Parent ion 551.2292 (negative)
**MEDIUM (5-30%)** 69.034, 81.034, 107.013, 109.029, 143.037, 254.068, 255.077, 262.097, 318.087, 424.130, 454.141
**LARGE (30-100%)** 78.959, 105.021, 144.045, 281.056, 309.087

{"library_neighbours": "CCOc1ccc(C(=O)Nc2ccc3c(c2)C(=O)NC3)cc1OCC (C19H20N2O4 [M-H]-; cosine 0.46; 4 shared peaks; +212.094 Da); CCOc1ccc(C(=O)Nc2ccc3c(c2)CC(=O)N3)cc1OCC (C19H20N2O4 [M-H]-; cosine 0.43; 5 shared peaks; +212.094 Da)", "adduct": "[M-H]-", "neutral_mass": "552.2373", "formula": "C32H32N4O5", "groups": "amide, tertiary amine, benzene ring, pyridine, pyrrolidine", "smiles": "c1c(NC(=O)c2ccc3c(c2)OCCO3)ccc(C)c1NC(=O)c1ccc2nc(OCCN3CCCC3)ccc2c1", "instrument": "Orbitrap ID-X", "collision_energy": "NCE 60"}
